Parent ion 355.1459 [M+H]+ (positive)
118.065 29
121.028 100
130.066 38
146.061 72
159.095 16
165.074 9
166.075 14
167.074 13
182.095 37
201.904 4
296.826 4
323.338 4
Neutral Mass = 354.1380
Formula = C20H19FN2O3
Fragments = 121.028 C7H5O2+, 118.065 C8H8N+
Smiles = N1(C(=O)C2CCCN2C(=O)c2ccccc2O)CCc2c(F)cccc21
Name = 2-[2-(4-fluoro-2,3-dihydro-1H-indole-1-carbonyl)pyrrolidine-1-carbonyl]phenol
Instrument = Bruker timsTOF Pro 2
Collision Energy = 60 eV
Ccs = 254.8
